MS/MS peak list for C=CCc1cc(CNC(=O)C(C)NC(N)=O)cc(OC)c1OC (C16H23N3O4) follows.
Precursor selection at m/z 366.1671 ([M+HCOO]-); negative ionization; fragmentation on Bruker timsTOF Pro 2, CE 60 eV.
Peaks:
261.124/24 247.109/91 246.101/47 219.114/6 202.050/13 190.087/47 188.072/3 177.093/4 176.084/9 176.072/13 175.064/100 174.056/44 173.049/3 162.021/3 161.061/62 160.039/4 159.046/10 149.061/7 148.076/3 147.045/24
CCS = 189.4
